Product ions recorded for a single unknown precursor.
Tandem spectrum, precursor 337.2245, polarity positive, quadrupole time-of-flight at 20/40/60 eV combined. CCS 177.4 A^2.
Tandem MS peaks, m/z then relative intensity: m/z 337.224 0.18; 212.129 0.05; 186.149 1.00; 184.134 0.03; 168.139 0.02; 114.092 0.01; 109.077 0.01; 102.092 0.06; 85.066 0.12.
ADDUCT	[M+H]+
FORMULA	C17H28N4O3
SMILES	Cn1cc(CCNC(=O)N(CC2CCCO2)CC2CCCO2)cn1
